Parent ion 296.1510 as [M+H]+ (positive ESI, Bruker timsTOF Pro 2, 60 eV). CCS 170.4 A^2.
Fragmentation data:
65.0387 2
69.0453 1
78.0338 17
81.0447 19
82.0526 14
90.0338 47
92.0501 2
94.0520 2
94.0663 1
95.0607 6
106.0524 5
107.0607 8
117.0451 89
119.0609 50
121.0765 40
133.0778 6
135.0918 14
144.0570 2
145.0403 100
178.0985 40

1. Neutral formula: C16H17N5O
2. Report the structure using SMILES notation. n12ccnc1CCC(CNC(=O)c1cn3ccccc3n1)C2
